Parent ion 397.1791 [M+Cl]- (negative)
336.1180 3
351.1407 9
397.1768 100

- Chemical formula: C21H30O5
- Which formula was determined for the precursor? C21H30ClO5-
- Which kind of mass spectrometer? Orbitrap ID-X, MSn scans merged into one pseudo-MS2
- Energy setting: merged NCE 20/30/40/60
